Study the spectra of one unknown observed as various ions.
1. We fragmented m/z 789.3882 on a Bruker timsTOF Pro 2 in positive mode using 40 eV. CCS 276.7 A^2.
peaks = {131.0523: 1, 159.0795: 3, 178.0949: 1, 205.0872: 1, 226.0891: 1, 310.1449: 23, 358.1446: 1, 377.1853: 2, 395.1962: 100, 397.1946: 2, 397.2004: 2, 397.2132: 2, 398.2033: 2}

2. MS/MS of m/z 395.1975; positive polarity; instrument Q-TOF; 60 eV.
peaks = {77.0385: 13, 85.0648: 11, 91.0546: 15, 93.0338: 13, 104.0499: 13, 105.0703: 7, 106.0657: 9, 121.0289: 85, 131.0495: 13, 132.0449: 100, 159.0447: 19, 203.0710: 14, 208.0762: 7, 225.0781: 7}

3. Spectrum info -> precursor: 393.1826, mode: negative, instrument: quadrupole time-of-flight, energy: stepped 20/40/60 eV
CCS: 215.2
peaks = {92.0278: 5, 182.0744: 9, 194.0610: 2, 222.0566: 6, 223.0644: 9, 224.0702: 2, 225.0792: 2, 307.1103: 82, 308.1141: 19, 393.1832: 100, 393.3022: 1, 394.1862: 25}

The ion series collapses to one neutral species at 394.1905 from 789.3882 as [2M+H]+; 394.1902 from 395.1975 as [M+H]+; 394.1899 from 393.1826 as [M-H]-.
{"formula": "C23H26N2O4", "fragments": "from the [M-H]- precursor, 307.1103 C18H15N2O3-, 223.0644 C14H9NO2-, 222.0566 C14H8NO2-, 92.0278 C6H4O-", "smiles": "O=C(Nc1cccc(CN2CCCC2=O)c1)c1ccc(OCC2CCCO2)cc1", "name": "4-[(oxolan-2-yl)methoxy]-N-{3-[(2-oxopyrrolidin-1-yl)methyl]phenyl}benzamide"}
